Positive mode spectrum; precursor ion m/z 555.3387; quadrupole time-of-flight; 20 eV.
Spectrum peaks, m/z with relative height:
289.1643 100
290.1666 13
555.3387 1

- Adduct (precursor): [2M+Na]+
- Neutral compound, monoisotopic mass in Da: 266.1743
- Assigned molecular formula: C13H22N4O2
